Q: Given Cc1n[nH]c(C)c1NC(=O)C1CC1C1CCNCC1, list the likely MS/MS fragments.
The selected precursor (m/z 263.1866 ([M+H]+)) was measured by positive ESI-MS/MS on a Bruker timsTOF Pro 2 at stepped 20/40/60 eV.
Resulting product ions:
m/e,I,Annotation
82.066,67,C5H8N+
95.061,275,C5H7N2+
97.102,74,C7H13+
108.081,87,C7H10N+
110.072,428,C5H8N3+
110.097,140,C7H12N+
112.088,246,C5H10N3+
138.067,70,C6H8N3O+
152.107,498,C9H14NO+
234.160,628,C13H20N3O+
245.177,196,C14H21N4+
263.187,1000,C14H23N4O+
Ion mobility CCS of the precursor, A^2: 167.8
